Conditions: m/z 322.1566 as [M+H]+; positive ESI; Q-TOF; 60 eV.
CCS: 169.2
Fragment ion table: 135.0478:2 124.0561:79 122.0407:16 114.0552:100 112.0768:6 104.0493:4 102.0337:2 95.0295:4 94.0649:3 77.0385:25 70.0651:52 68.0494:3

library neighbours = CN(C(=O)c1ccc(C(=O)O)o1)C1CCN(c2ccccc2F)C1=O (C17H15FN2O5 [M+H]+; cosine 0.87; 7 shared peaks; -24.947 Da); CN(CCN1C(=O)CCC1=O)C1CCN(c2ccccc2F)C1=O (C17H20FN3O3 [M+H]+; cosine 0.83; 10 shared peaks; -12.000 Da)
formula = C16H20FN3O3
fragments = 124.0561 C7H7FN+; 122.0407 C7H5FN+; 114.0552 C5H8NO2+; 112.0768 C6H10NO+; 104.0493 C7H6N+; 95.0295 C6H4F+; 77.0385 C6H5+; 70.0651 C4H8N+
rdbe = 8
groups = lactam; tertiary amine; carbamate; benzene ring; aryl fluoride
smiles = c1ccc(N2CCC(N(C)CCN3CCOC3=O)C2=O)c(F)c1
